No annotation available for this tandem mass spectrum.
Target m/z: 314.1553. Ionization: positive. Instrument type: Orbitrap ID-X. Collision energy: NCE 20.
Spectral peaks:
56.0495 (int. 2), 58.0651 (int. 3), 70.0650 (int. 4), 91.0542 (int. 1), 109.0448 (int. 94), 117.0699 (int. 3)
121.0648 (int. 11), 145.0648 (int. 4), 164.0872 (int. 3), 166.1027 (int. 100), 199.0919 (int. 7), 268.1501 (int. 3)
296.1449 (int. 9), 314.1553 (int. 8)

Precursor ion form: [M+H]+. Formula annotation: C19H20FNO2. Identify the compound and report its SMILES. N(Cc1ccccc1F)(C(=O)C(CO)c1ccccc1)C1CC1.
